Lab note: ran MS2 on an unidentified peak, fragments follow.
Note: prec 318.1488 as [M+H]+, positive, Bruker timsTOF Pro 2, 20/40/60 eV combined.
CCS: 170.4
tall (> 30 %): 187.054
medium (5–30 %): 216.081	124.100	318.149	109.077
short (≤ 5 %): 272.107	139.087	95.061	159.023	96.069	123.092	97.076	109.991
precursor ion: C13H24N3O4S+
fragments: 216.081 C8H14N3O2S+, 187.054 C7H11N2O2S+, 124.100 C7H12N2+
formula: C13H23N3O4S
smiles: CCOC(=O)C(C)CNS(=O)(=O)c1c(C)nn(CC)c1C
name: ethyl 3-(1-ethyl-3,5-dimethyl-1H-pyrazole-4-sulfonamido)-2-methylpropanoate
